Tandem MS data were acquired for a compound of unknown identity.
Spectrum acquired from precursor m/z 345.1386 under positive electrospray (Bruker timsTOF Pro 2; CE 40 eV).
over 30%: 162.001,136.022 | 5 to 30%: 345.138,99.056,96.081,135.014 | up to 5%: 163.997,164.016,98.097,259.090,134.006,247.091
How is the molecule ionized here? [M+H]+. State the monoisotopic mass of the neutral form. 344.1307. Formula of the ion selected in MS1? C17H21N4O2S+. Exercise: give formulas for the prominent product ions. 162.001 C8H4NOS+; 136.022 C7H6NS+; 99.056 C4H7N2O+. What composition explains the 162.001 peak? C8H4NOS+. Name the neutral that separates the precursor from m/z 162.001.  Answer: C9H17N3O. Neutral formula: C17H20N4O2S. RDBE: 10. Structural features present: amide, urea, pyridine, piperidine, thiophene. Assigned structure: O=C1NCCN1CC1CCN(C(=O)c2cc3ccncc3s2)CC1.
